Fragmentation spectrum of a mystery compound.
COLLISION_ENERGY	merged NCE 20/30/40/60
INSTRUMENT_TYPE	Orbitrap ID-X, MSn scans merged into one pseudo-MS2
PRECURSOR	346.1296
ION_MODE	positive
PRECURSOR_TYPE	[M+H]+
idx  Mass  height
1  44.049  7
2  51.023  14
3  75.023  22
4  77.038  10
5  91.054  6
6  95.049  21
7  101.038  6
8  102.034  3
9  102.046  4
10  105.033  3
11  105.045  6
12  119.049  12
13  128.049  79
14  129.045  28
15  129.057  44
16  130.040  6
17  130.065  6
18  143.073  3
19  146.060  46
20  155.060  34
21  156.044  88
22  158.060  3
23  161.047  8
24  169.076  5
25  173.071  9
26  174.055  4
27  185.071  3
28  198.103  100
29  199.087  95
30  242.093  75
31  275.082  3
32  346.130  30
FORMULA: C19H15N5O2
SMILES: O=C(NCCn1nnc2ccccc2c1=O)c1ccc2ncccc2c1
